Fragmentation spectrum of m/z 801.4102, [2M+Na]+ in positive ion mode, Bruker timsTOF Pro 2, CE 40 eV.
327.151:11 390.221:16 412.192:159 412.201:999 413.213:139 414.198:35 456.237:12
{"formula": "C24H27N3O2", "precursor_ion": "C48H54N6NaO4+", "fragments": "412.201 C24H27N3NaO2+", "smiles": "C=CCN1CC(c2nc3ccccc3n2CCCOc2ccccc2C)CC1=O"}
